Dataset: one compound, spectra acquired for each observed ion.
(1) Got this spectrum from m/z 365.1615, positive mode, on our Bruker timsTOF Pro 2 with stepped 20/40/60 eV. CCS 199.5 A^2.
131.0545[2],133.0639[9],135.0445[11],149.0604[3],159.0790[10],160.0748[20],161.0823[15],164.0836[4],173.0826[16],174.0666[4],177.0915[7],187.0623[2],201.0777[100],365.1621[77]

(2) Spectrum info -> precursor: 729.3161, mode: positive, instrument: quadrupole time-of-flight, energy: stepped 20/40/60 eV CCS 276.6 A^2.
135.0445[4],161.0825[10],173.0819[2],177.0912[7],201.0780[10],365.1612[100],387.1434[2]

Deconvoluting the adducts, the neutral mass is 364.1542 from 365.1615 as [M+H]+, 364.1544 from 729.3161 as [2M+H]+.
Elemental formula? C20H20N4O3
Fragment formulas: from the [2M+H]+ precursor, 365.1612 C20H21N4O3+; 201.0780 C10H9N4O+; 177.0912 C11H13O2+; 161.0825 C8H9N4+; 135.0445 C8H7O2+
Top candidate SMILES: CC1(C)Cc2cccc(OCC(=O)Nc3ccc(-c4nnc[nH]4)cc3)c2O1
